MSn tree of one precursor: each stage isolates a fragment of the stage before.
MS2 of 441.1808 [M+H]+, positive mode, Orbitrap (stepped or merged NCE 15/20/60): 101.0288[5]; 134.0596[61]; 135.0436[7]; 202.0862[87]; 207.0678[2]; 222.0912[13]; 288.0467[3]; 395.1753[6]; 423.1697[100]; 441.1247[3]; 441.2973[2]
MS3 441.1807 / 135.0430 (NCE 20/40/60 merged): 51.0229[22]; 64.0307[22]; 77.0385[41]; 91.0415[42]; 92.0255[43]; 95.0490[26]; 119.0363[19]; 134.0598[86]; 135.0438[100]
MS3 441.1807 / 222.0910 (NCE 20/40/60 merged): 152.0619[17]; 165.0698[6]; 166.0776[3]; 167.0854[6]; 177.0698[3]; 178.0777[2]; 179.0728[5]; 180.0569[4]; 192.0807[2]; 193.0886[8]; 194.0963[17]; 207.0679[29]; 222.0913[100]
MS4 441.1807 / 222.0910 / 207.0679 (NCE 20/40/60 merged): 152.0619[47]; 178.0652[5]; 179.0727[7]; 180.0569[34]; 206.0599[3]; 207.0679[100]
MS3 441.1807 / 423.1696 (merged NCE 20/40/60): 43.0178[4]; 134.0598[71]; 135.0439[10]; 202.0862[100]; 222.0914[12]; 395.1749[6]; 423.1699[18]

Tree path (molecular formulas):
C27H25N2O4+, minus C19H18N2O2 gives C8H7O2+
C27H25N2O4+, minus C12H13NO3 gives C15H12NO+, minus CH3 gives C14H9NO+
C27H25N2O4+, minus H2O gives C27H23N2O3+
Q: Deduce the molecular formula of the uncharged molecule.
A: C27H24N2O4
Q: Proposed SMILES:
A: COc1ccc(-c2nc(CN3C(=O)C(O)(c4ccc(C)cc4)c4ccccc43)c(C)o2)cc1
